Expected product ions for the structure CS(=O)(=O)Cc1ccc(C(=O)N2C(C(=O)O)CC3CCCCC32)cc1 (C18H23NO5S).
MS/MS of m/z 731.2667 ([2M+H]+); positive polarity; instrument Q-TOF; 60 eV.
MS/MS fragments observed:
118.042 : 10 / 124.113 : 14 / 197.028 : 100 / 214.054 : 2 / 320.132 : 21 / 366.137 : 11
